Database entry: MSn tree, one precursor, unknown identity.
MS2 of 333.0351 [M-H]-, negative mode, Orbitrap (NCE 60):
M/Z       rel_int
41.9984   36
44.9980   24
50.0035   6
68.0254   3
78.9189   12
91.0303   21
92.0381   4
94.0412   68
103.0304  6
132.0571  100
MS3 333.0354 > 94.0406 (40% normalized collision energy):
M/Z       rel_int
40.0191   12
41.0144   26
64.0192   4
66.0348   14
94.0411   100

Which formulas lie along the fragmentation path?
C14H14BrN4O- -(C10H10BrNO)-> C4H4N3-
{"formula": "C14H15BrN4O", "smiles": "n1cnc(C(C)NC(=O)C2(c3cccc(Br)c3)CC2)[nH]1"}
